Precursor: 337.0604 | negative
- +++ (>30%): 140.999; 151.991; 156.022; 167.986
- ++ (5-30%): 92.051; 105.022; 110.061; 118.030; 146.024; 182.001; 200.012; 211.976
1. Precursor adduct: [M-H]-
2. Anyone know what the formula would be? C15H15ClN2O5
3. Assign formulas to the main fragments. 167.986 C7H3ClNO2-; 156.022 C7H7ClNO-; 151.991 C7H3ClNO-
4. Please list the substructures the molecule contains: carboxylic acid, amide, methoxy, benzene ring, aryl chloride
5. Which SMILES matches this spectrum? COc1cc(NC(=O)Cc2c(C)noc2C)c(Cl)cc1C(=O)O
6. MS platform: Bruker timsTOF Pro 2
7. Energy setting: 40 eV
8. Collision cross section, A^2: 177.4
